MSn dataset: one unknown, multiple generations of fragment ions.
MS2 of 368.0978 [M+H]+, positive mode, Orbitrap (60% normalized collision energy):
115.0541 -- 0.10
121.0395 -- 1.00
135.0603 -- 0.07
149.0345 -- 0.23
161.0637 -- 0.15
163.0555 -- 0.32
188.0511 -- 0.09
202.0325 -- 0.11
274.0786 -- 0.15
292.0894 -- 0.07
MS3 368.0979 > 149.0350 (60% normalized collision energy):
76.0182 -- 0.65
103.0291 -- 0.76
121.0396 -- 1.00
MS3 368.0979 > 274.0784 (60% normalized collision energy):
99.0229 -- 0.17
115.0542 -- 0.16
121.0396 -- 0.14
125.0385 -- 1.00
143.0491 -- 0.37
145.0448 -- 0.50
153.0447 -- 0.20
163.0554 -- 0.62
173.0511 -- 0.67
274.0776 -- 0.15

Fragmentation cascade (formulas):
C18H15FN5OS+ -(CH6N2OS)-> C17H9FN3+
formula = C18H14FN5OS
class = Benzenoids > Benzene and substituted derivatives > Anilides
smiles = c1(NC(=O)c2ccc(C#N)cn2)ccc(F)c(C2(C)C=CSC(N)=N2)c1
name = Atabecestat
